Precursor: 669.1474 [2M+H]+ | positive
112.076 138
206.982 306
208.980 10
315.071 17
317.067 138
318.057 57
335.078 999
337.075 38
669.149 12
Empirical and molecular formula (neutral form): C14H14ClF3N2O2
Product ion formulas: 112.076 C6H10NO+
Predicted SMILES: CC1(CNC(=O)c2ccc(Cl)c(C(F)(F)F)c2)CCC(=O)N1
Instrument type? Bruker timsTOF Pro 2
Energy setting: stepped 20/40/60 eV
Collision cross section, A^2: 226.0
